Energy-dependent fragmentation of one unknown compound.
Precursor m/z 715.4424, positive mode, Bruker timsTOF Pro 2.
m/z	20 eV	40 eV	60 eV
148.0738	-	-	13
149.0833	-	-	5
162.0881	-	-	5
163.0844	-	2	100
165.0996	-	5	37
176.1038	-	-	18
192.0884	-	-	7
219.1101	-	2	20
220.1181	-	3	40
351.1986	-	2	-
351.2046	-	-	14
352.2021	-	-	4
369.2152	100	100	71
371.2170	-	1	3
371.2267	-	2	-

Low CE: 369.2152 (C20H30N2NaO3+) most intense. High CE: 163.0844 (C7H12N2NaO+) most intense.
{"adduct": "[2M+Na]+", "fragments": "369.2152 C20H30N2NaO3+; 351.2046 C20H28N2NaO2+; 219.1101 C10H16N2NaO2+; 176.1038 C9H15NNaO+; 165.0996 C7H14N2NaO+; 163.0844 C7H12N2NaO+; 148.0738 C7H11NNaO+", "formula": "C20H30N2O3", "smiles": "Cc1ccc(C(C)C)c(OC(C)C(=O)N2CCC(C)CC2C(N)=O)c1"}
